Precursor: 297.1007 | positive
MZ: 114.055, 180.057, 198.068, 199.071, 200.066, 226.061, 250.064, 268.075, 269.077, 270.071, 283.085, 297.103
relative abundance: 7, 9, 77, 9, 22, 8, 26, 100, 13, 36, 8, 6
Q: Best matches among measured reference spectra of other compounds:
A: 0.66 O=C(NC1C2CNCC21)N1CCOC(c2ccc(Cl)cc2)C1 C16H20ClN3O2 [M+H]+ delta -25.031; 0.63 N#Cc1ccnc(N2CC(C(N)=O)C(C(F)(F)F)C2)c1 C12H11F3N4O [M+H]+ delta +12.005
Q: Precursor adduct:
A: [M+H]+
Q: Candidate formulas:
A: C7H17ClN8OS (-0.1 ppm), C15H12F4N2 (-0.8 ppm), C14H17ClN2O3 (+2.2 ppm), C9H17FN4O4S (-6.9 ppm), C10H21N2O4PS (-8.6 ppm); 41 CHNOPSFCl formulas within 10 ppm
Q: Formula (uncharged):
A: C14H17ClN2O3
Q: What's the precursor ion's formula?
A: C14H18ClN2O3+
Q: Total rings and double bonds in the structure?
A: 7
Q: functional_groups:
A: amide; alcohol; secondary amine; benzene ring; morpholine; aryl chloride
Q: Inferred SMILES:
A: O=C(N1CCOC(c2cccc(Cl)c2)C1)C1(O)CNC1
Q: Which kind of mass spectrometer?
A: Bruker timsTOF Pro 2
Q: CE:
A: 20 eV
Q: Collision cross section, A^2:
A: 138.3
